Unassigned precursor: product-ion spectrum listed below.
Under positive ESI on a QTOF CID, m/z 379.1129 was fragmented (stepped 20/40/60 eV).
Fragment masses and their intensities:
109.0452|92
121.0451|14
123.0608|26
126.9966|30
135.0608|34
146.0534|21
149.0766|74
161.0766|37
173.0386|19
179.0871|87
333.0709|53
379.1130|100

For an [M+H]+ ion, the uncharged species has mass 379.1129 - 1.0073 = 378.1056 Da.
Accurate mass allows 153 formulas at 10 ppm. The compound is C18H19FN2O4S (+1.8 ppm, 10 rings plus double bonds).
Annotated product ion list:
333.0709 C16H14FN2O3S+, loss of ethanol (C2H6O)
179.0871 C11H12FO+, loss of C7H8N2O3S
161.0766 C11H10F+, loss of C7H10N2O4S
149.0766 C10H10F+, loss of C8H10N2O4S
146.0534 C10H7F+, loss of C8H13N2O4S
135.0608 C9H8F+, loss of C9H12N2O4S
126.9966 C4H3N2OS+, loss of C14H17FO3
123.0608 C8H8F+, loss of C10H12N2O4S
109.0452 C7H6F+, loss of C11H14N2O4S; fluorobenzyl
Rough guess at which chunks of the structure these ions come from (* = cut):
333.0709 *C(=O)c1csc(NC(=O)C2(c3cccc(F)c3)CCOCC2)n1
179.0871 *C1(c2cccc(F)c2)CCOCC1
Note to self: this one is CCOC(=O)c1csc(NC(=O)C2(c3cccc(F)c3)CCOCC2)n1, C18H19FN2O4S.
